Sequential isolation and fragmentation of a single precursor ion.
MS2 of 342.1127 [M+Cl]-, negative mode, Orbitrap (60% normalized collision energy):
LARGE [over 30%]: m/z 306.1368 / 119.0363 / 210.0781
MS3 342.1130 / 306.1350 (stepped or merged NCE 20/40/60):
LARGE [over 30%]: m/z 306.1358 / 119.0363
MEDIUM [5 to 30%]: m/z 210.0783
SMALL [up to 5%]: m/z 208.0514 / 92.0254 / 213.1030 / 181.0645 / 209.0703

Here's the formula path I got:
C17H17ClN5O-, minus ClH gives C17H16N5O-
Question: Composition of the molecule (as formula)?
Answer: C17H17N5O
Question: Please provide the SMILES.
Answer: O=C(Nc1cccc(-c2ccc3nncn3n2)c1)C1CCCC1
